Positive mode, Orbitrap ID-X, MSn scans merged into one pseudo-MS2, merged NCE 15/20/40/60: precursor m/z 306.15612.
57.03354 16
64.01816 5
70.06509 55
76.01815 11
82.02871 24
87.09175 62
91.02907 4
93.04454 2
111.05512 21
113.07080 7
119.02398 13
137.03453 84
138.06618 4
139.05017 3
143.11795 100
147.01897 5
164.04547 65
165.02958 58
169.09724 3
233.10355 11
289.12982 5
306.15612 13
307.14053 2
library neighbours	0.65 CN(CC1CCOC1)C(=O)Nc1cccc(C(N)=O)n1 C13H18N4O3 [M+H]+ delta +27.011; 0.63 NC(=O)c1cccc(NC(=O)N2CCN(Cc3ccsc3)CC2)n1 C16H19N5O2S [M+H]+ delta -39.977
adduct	[M+H]+
neutral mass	305.1488
formula	C14H19N5O3
fragments	164.04547 C7H6N3O2+; 143.11795 C7H15N2O+; 137.03453 C6H5N2O2+; 87.09175 C4H11N2+; 70.06509 C4H8N+
diagnostic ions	70.06509 = pyrrolinium (proline/pyrrolidine immonium)
groups	amide; urea; pyridine; pyrrolidine
smiles	CCC(=O)N1CCC(NC(=O)Nc2ccc(C(N)=O)nc2)C1
